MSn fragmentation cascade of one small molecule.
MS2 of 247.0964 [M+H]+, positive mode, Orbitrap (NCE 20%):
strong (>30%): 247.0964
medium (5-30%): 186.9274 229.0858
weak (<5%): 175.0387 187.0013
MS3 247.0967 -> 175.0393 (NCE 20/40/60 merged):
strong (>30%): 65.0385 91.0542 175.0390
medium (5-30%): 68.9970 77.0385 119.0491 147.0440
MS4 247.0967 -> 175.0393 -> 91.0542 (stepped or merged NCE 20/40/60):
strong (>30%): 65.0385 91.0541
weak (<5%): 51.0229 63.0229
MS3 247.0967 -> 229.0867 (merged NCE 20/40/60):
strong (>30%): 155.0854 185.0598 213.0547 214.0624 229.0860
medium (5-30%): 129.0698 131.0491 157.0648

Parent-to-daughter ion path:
C14H15O4+ -(C4H8O)-> C10H7O3+
C14H15O4+ -(H2O)-> C14H13O3+
Molecular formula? C14H14O4
To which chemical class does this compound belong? Coumarins and derivatives / Furanocoumarins
Which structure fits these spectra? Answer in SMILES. CC(C)(O)C1Cc2cc3ccc(=O)oc3cc2O1
Proposed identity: Nodakenetin
Taxa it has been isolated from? Angelica gigas, Angelica decursiva, Angelica dahurica, Halosciastrum melanotilingia, among others
